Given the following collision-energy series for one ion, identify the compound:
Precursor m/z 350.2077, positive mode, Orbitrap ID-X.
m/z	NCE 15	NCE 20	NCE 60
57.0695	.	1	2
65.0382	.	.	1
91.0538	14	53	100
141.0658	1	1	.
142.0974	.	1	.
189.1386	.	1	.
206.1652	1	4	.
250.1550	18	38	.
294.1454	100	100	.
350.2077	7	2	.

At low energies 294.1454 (C14H20N3O4+) dominates the spectrum; 91.0538 (C7H7+) does so at high energies.
adduct	[M+H]+
fragments	294.1454 C14H20N3O4+, 250.1550 C13H20N3O2+, 91.0538 C7H7+
formula	C18H27N3O4
smiles	CC(C)(C)OC(=O)N1CCC(NC(=O)OCc2ccccc2)C(N)C1
